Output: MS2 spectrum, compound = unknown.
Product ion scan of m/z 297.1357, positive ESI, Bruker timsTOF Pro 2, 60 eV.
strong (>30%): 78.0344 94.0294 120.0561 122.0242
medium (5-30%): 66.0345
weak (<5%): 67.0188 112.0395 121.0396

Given [M+H]+, one obtains M = 297.1357 - 1.0073 = 296.1284 Da.
Accurate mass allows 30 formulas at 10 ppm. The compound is C16H16N4O2 (+3.7 ppm, 11 rings plus double bonds).
Formulas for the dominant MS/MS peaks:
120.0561 C6H6N3+, loss of C10H11NO2
94.0294 C5H4NO+, loss of C11H13N3O
78.0344 C5H4N+, loss of C11H13N3O2
66.0345 C4H4N+, loss of C12H13N3O2
Substructure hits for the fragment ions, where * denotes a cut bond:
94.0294 *Oc1ncccc1*
78.0344 *c1ccccn1
Taken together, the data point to CC(C)COc1ncccc1-c1nc(-c2ccccn2)no1 (C16H16N4O2).
